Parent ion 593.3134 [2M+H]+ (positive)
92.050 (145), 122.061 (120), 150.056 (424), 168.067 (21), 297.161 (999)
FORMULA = C18H20N2O2
PRECURSOR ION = C36H41N4O4+
FRAGMENTS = 297.161 C18H21N2O2+, 150.056 C8H8NO2+, 122.061 C7H8NO+, 92.050 C6H6N+
SMILES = COc1cc(C)cnc1C(=O)N1CCc2cc(C)c(C)cc21
INSTRUMENT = Bruker timsTOF Pro 2
COLLISION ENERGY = stepped 20/40/60 eV
CCS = 234.3
